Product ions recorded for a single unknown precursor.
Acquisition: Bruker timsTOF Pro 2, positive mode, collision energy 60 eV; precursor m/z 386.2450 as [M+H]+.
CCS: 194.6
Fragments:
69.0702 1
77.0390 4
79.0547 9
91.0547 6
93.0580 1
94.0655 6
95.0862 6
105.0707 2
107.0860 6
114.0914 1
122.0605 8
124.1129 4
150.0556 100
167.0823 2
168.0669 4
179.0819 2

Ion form [M+H]+; neutral M computed as 386.2450 - 1.0073 = 385.2377.
Within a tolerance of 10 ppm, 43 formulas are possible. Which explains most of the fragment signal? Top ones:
C19H32FN3O4 +0.1 ppm, 100%
C15H31N9OS +1.3 ppm, 100%
C22H31N3O3 +3.1 ppm, 100%
C17H32ClN7O +5.3 ppm, 98%
C19H35N3O3S -5.7 ppm, 100%
Equal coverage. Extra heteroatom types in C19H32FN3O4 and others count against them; C22H31N3O3 stands (+3.1 ppm, RDBE 9).
Top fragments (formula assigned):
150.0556 C8H8NO2+, loss of C14H24N2O
124.1129 C8H14N+, loss of C14H18N2O3
122.0605 C7H8NO+, loss of C15H24N2O2
107.0860 C8H11+, loss of C14H21N3O3
95.0862 C7H11+, loss of C15H21N3O3
94.0655 C6H8N+, loss of C16H24N2O3
91.0547 C7H7+, loss of C15H25N3O3
79.0547 C6H7+, loss of C16H25N3O3
77.0390 C6H5+, loss of C16H27N3O3
The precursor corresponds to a C22H31N3O3 species with structure C1CC2(CNC(=O)C3CC(C)C3)CCCC2N1C(=O)c1coc(CC2CC2)n1.
